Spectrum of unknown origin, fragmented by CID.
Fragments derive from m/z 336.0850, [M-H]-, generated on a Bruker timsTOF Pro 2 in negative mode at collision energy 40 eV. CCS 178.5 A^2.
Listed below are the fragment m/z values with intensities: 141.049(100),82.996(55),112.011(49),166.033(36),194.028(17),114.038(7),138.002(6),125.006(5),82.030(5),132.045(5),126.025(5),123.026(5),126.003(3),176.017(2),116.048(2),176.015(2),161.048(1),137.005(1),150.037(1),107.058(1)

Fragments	194.028 C9H8NO2S-, 166.033 C8H8NOS-, 141.049 C6H9N2S-, 138.002 C6H4NOS-, 125.006 C6H5OS-, 114.038 C5H8NS-, 112.011 C4H4N2S-, 82.996 C4H3S-
Formula	C15H19N3O2S2
Rdbe	8
Name	N-(4-ethyl-5-methyl-1,3-thiazol-2-yl)-4-[(thiophen-3-yl)formamido]butanamide
Smiles	CCc1nc(NC(=O)CCCNC(=O)c2ccsc2)sc1C
